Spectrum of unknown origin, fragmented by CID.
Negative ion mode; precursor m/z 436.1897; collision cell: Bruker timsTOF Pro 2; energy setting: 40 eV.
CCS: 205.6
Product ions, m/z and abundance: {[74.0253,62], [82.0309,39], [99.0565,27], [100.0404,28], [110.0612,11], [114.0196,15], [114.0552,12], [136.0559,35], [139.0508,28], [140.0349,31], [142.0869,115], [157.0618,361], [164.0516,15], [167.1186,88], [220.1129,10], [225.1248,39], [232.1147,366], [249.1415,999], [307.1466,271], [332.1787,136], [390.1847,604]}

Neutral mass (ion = [M+HCOO]-): 436.1897 - 44.9982 = 391.1915 Da.
Exam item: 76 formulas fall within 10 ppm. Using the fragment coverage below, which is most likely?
C13H26FN9O2S +0.2 ppm, 100%
C21H22FN7 -1.5 ppm, 100%
C20H26FN3O4 +1.9 ppm, 100%
C16H25N9OS +3.1 ppm, 100%
C18H23F2N7O -4.4 ppm, 100%
Explained-intensity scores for C20H26FN3O4 and C21H22FN7 are indistinguishable; the molecular formula is C20H26FN3O4 (+1.9 ppm, RDBE 9).
Fragment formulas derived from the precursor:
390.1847 C20H25FN3O4-, loss of formic acid from the adduct (CH2O2)
332.1787 C18H23FN3O2-, loss of C3H4O4
307.1466 C16H20FN2O3-, loss of C5H7NO3
249.1415 C14H18FN2O-, loss of C7H9NO5
232.1147 C14H15FNO-, loss of C7H12N2O5
157.0618 C6H9N2O3-, loss of C15H18FNO3
142.0869 C7H12NO2-, loss of C14H15FN2O4
Substructure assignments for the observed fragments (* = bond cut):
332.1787 *CCN(*)CC(=O)N1CCC(C(=O)NCc2ccc(C)c(F)c2)CC1
249.1415 *N1CCC(C(=O)NCc2ccc(C)c(F)c2)CC1
232.1147 *CCC(CC*)C(=O)NCc1ccc(C)c(F)c1
157.0618 *N(*)C(=O)CN1CCOCC1=O
The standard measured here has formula C20H26FN3O4 and structure Cc1ccc(CNC(=O)C2CCN(C(=O)CN3CCOCC3=O)CC2)cc1F.
